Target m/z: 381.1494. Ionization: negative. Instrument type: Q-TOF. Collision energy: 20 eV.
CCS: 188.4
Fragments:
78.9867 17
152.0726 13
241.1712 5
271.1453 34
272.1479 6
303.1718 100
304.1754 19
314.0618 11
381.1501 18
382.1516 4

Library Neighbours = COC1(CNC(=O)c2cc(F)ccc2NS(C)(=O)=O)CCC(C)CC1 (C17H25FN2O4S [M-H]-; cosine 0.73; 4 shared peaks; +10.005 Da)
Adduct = [M-H]-
Neutral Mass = 382.1562
Formula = C18H26N2O5S
Name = methyl 1-{2-[N-(2-methylphenyl)methanesulfonamido]acetamido}cyclohexane-1-carboxylate
Smiles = COC(=O)C1(NC(=O)CN(c2ccccc2C)S(C)(=O)=O)CCCCC1
